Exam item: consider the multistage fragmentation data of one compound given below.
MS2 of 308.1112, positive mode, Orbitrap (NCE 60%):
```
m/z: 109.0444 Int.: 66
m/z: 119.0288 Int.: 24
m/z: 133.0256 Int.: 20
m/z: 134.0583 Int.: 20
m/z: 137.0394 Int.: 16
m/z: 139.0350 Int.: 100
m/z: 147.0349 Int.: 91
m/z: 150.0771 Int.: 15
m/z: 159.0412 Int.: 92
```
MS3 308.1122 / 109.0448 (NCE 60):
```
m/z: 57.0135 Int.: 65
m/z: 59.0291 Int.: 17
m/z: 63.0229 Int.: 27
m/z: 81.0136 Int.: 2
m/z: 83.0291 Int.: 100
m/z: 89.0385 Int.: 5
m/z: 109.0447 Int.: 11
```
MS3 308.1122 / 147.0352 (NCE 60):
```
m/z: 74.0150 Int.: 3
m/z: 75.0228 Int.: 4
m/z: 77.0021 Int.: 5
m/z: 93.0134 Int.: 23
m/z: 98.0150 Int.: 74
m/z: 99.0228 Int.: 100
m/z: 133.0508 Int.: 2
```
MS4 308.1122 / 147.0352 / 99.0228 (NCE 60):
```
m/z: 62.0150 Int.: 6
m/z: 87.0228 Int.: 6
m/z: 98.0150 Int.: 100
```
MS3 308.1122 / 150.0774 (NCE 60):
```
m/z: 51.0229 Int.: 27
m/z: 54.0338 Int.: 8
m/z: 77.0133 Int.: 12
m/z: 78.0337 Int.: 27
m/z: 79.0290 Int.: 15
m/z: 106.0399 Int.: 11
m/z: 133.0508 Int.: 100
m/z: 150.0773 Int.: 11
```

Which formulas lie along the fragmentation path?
C14H13F3N5+, minus C7H7F2N5 gives C7H6F+
C14H13F3N5+, minus C8H5F3 gives C6H8N5+
What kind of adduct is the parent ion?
[M+H]+
Best-fit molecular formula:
C14H12F3N5
Q: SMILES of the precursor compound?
Cn1ncc2c(NCCc3ccc(F)c(F)c3F)ncnc21
